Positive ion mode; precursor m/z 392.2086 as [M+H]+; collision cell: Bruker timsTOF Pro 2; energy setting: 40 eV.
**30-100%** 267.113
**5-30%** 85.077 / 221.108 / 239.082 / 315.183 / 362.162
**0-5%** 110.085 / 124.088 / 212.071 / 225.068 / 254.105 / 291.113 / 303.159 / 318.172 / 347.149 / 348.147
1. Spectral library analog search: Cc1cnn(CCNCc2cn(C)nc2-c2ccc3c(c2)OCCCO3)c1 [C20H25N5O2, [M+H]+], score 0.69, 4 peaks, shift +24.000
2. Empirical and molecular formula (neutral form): C22H25N5O2
3. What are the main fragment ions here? 267.113 C16H15N2O2+, 239.082 C14H11N2O2+, 221.108 C15H13N2+
4. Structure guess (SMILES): CCN1CC(=Cc2cnc(N(C)C)n2C)c2nc3ccccc3c(C(=O)O)c2C1
